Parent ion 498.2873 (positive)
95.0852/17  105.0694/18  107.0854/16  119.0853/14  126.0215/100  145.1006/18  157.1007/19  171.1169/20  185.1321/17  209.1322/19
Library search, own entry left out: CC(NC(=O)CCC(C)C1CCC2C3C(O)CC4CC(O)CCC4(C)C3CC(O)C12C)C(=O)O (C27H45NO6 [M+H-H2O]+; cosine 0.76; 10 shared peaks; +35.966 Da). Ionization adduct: [M+H-H2O]+. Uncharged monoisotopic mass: 515.2917. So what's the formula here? C26H45NO7S. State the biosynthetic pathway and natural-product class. Terpenoids / Steroids. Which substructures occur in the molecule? amide; alcohol; sulfonic acid; steroid-type tetracycle. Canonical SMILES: CC(CCC(=O)NCCS(=O)(=O)O)C1CCC2C3C(O)CC4CC(O)CCC4(C)C3CC(O)C12C. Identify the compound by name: Taurocholic acid. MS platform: Orbitrap ID-X. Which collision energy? NCE 60%.
